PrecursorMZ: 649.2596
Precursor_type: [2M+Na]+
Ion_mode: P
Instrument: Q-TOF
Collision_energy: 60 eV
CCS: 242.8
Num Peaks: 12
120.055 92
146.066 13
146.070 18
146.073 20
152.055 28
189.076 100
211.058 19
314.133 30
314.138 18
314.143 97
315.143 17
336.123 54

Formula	C16H16FN5O
Smiles	CC(NC(=O)NCc1ccc(F)cc1)c1nnc2ccccn12
